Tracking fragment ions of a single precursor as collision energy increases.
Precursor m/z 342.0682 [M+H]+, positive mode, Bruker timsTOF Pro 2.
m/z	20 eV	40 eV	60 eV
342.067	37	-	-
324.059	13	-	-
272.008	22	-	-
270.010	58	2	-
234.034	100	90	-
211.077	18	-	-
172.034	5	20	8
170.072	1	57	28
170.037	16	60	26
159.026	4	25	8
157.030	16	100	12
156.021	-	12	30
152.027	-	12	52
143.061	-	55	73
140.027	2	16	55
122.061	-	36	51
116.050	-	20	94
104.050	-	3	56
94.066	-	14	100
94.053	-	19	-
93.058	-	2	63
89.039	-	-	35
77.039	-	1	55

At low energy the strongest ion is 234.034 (C10H8N3O2S+), but at high energy 94.066 (C6H8N+) outgrows it.
fragments	324.059 C14H15ClN3O2S+; 270.010 C10H9ClN3O2S+; 234.034 C10H8N3O2S+; 156.021 C7H7ClNO+; 140.027 C7H7ClN+; 122.061 C7H8NO+; 104.050 C7H6N+; 94.066 C6H8N+
formula	C14H16ClN3O3S
smiles	O=S(=O)(Nc1cccc(CO)c1Cl)c1ccnn1C1CCC1
